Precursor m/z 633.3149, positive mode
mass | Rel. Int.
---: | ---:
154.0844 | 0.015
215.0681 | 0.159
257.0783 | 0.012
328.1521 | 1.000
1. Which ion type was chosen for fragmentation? [2M+Na]+
2. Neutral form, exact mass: 305.1627
3. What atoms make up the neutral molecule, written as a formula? C17H23NO4
4. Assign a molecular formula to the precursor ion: C34H46N2NaO8+
5. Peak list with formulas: 328.1521 C17H23NNaO4+
6. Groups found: carboxylic acid, amide, benzene ring
7. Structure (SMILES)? CC(C)N(CCC(=O)O)C(=O)c1cccc2c1OC(C)(C)C2
8. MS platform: Bruker timsTOF Pro 2
9. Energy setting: 40 eV
10. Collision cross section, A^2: 237.3
